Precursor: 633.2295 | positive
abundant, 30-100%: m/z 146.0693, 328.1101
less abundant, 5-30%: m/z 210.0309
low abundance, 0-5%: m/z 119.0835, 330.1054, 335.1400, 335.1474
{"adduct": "[2M+Na]+", "formula": "C15H19N3O2S", "precursor_ion": "C30H38N6NaO4S2+", "rdbe": "8", "smiles": "CCC(c1ccccc1)S(=O)(=O)Cc1nc(C2CC2)n[nH]1", "name": "3-cyclopropyl-5-[(1-phenylpropanesulfonyl)methyl]-1H-1,2,4-triazole", "instrument": "Bruker timsTOF Pro 2", "collision_energy": "40 eV", "ccs": "248.4"}
